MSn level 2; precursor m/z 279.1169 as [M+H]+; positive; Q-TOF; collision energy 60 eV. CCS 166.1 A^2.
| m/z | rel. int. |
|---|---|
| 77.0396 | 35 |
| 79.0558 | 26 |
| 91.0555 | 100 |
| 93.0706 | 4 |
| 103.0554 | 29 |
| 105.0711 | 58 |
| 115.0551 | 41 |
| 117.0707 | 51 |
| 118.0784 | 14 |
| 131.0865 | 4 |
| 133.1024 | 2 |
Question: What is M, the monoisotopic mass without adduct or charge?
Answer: 278.1089
Question: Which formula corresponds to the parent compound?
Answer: C14H18N2O2S
Question: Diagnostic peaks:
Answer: 77.0396 = phenyl
Question: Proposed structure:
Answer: O=S(=O)(c1ccc(C(C)(C)C)cc1)n1ccnc1C
